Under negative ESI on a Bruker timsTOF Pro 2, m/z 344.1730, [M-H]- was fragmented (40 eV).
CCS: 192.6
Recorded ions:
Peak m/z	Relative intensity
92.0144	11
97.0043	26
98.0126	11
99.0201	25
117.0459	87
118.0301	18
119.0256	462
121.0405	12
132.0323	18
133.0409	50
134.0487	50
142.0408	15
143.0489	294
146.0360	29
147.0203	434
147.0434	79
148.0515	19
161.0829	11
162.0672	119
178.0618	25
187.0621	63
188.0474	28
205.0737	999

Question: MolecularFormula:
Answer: C17H23N5O3
Question: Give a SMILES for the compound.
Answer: Cc1nn(CC(=O)NC(=O)NC2CCCCC2C)c(=O)c(C#N)c1C
